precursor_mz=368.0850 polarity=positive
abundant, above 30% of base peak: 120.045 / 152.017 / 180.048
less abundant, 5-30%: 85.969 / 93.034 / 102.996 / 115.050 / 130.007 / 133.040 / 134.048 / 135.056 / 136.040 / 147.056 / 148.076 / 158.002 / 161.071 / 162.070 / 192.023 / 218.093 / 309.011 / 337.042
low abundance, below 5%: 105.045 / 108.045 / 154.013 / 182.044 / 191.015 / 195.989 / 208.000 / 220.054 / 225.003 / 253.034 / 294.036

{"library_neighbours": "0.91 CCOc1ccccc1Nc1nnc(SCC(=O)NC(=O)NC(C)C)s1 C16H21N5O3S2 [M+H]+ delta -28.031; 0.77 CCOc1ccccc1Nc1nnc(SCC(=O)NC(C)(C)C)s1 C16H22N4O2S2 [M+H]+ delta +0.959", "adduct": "[M+H]+", "neutral_mass": "367.0773", "formula": "C14H17N5O3S2", "fragments": "120.045 C7H6NO+, 102.996 C2H3N2OS+, 85.969 C2NOS+", "rdbe": "9", "groups": "amide; imide; aniline nitrogen; urea; thioether; benzene ring", "smiles": "CCOc1ccccc1Nc1nnc(SCC(=O)NC(=O)NC)s1", "instrument": "Bruker timsTOF Pro 2", "collision_energy": "40 eV", "ccs": "187.1"}
